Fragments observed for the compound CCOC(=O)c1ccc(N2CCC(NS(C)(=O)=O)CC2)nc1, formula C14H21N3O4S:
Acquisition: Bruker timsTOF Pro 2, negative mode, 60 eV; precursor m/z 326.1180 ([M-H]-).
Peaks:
63.9620 / 549 = O2S-
77.9780 / 254 = CH2O2S-
78.9729 / 890 = HNO2S-
78.9859 / 583 = CH3O2S-
92.0390 / 131 = C5H4N2-
93.9967 / 961 = CH4NO2S-
104.9889 / 355 = C2H3NO2S-
120.0127 / 999 = C3H6NO2S-
120.0682 / 185
149.0352 / 234 = C7H5N2O2-
165.0675 / 263 = C8H9N2O2-
193.0984 / 245 = C10H13N2O2-
